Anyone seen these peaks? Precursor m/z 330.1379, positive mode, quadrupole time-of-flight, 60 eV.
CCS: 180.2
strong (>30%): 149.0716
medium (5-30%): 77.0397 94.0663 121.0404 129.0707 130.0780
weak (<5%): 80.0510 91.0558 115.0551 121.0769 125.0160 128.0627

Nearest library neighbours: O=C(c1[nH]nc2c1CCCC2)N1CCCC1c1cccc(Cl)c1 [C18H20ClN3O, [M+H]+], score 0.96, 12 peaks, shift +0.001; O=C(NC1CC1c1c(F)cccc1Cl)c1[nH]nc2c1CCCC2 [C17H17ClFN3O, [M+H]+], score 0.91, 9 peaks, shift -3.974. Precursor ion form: [M+H]+. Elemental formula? C18H20ClN3O. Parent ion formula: C18H21ClN3O+. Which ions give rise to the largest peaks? 149.0716 C8H9N2O+, 130.0780 C10H10+, 129.0707 C10H9+, 125.0160 C7H6Cl+, 121.0404 C6H5N2O+, 77.0397 C6H5+. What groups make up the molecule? amide; benzene ring; pyrrolidine; pyrazole; aryl chloride. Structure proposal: O=C(c1[nH]nc2c1CCCC2)N1CCCC1c1ccc(Cl)cc1.
